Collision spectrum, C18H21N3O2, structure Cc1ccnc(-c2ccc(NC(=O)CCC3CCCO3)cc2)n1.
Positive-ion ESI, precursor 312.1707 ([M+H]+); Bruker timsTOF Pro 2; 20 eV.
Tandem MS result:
strong (>30%): 127.076 186.103 312.171
medium (5-30%): 85.028
weak (<5%): 81.070 294.159 109.065
CCS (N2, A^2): 182.2
